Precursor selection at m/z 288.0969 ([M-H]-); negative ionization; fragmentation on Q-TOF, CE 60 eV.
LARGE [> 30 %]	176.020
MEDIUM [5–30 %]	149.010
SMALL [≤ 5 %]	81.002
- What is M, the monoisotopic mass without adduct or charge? 289.1038
- Formulas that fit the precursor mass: C12H14F3N3O2 (+1.3 ppm), C9H15F4N3O3 (-2.7 ppm), C12H20ClN3OS (+9.0 ppm); 28 CHNOPSFCl formulas within 10 ppm
- Molecular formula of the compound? C12H14F3N3O2
- Formula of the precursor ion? C12H13F3N3O2-
- Anyone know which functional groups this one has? methoxy, urea, pyridine, trifluoromethyl
- Any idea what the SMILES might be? COc1cc(C(F)(F)F)ncc1NC(=O)NCC1CC1
